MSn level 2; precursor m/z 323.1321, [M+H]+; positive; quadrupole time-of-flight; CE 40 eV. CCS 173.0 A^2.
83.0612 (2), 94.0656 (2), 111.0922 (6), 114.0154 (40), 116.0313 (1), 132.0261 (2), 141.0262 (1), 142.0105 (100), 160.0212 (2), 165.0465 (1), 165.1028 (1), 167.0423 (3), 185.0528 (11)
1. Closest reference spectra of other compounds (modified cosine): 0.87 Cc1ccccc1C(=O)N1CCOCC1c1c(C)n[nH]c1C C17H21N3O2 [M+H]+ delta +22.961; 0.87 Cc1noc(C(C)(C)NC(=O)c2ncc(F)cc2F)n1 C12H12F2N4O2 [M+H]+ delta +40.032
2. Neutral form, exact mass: 322.1241
3. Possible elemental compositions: C15H16F2N4O2 (+2.1 ppm), C14H20F2O6 (+6.3 ppm), C18H23FS2 (+7.1 ppm), C13H24FN2O2PS (-9.9 ppm); 51 CHNOPSFCl formulas within 10 ppm
4. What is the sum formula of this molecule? C15H16F2N4O2
5. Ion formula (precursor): C15H17F2N4O2+
6. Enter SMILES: CC(NC(=O)c1ncc(F)cc1F)c1nc(C2CCCC2)no1
